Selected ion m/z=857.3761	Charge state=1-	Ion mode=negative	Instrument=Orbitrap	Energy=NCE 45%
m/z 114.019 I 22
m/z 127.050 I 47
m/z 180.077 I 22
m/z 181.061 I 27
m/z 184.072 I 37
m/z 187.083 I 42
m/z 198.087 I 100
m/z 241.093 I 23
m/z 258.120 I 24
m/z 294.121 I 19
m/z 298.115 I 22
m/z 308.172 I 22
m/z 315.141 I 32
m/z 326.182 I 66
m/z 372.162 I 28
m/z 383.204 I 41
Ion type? [M-H]-
MONOISOTOPIC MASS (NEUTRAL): 858.3832
Which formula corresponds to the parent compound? C33H54N12O15
Top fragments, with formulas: 383.204 C16H27N6O5-, 198.087 C8H12N3O3-, 187.083 C6H11N4O3-
Structure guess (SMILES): N(CC(=O)NC(CO)C(=O)NC(CC(N)=O)C(=O)O)C(=O)CNC(=O)C(CCC(N)=O)NC(=O)C(CO)NC(=O)C(CCCCN)NC(=O)C(C)NC(=O)C1CCC(=O)N1
Name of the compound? Nonathymulin
